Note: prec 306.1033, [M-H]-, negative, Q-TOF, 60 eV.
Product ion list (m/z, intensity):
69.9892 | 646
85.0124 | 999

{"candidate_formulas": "C13H14F5N3 (-0.7 ppm), C13H17N5O2S (+0.9 ppm), C20H18ClN (-7.2 ppm), C13H14FN5O3 (+8.2 ppm), C7H17ClF3N7O (-9.6 ppm); 39 CHNOPSFCl formulas within 10 ppm", "formula": "C13H17N5O2S", "smiles": "n1nsc(C(=O)NC2CCOC2c2cnn(C)c2)c1CC", "name": "4-ethyl-N-[(2R,3S)-2-(1-methyl-1H-pyrazol-4-yl)oxolan-3-yl]-1,2,3-thiadiazole-5-carboxamide"}
